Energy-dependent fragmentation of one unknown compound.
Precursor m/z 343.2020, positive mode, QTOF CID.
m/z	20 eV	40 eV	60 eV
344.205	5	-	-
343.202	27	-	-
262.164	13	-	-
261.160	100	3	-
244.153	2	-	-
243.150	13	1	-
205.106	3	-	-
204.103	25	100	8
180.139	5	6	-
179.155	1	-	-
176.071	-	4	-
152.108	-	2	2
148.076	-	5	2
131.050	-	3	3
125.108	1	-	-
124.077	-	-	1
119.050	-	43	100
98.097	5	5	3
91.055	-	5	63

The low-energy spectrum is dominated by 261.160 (C15H21N2O2+), the high-energy spectrum by 119.050 (C8H7O+).
Adduct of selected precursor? [M+H]+
Proposed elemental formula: C20H26N2O3
Structure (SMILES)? O=C(NCCCN(C(=O)C1CCC1)C1CC1)C1COc2ccccc21
